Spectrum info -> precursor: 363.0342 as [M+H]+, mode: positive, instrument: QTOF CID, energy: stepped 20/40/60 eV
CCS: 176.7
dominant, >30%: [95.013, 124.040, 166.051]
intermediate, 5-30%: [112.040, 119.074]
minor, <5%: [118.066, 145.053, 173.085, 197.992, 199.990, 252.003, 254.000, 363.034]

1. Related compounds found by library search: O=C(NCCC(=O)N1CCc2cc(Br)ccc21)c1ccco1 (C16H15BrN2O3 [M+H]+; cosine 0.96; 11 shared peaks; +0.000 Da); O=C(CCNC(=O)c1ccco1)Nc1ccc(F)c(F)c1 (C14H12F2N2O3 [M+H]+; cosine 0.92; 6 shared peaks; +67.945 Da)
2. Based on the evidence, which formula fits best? C16H15BrN2O3
3. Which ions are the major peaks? 166.051 C8H8NO3+; 124.040 C6H6NO2+; 119.074 C8H9N+; 112.040 C5H6NO2+; 95.013 C5H3O2+
4. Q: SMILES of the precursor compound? O=C(NCCC(=O)N1CCc2ccc(Br)cc21)c1ccco1
